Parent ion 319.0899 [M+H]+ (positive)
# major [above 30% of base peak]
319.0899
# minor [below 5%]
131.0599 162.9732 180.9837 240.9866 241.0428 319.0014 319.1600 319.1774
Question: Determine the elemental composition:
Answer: C19H14N2OS
Question: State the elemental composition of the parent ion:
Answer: C19H15N2OS+
Question: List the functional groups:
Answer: benzene ring, thiophene, pyrimidine
Question: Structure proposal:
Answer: O=c1[nH]c(Cc2ccccc2)nc2scc(-c3ccccc3)c12
Question: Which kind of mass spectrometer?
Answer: Orbitrap ID-X
Question: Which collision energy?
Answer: NCE 20%
